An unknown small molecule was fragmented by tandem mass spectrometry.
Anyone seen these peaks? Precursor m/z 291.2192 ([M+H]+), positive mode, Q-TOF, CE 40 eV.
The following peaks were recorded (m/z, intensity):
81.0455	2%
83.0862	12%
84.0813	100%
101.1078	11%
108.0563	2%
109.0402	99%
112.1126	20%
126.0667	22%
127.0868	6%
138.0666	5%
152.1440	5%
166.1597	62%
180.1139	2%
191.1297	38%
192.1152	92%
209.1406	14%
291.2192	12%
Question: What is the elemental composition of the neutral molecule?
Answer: C16H26N4O
Question: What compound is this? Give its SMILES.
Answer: O=C(NCC1CCCN1C1CCCCC1)c1c[nH]c(C)n1
